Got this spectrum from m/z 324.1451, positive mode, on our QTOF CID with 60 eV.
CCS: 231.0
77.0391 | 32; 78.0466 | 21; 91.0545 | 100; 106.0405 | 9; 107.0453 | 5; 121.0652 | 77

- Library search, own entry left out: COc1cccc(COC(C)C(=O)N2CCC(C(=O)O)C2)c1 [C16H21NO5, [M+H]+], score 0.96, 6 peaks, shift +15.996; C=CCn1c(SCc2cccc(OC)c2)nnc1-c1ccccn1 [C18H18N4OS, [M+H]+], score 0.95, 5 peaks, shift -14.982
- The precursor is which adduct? [M+H]+
- Proposed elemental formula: C16H21NO6
- Which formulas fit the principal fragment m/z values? 121.0652 C8H9O+, 91.0545 C7H7+, 77.0391 C6H5+
- Marker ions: 91.0545 = benzyl/tropylium, 77.0391 = phenyl
- Which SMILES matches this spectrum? COc1cccc(COC(C)C(=O)N2CCOC(C(=O)O)C2)c1
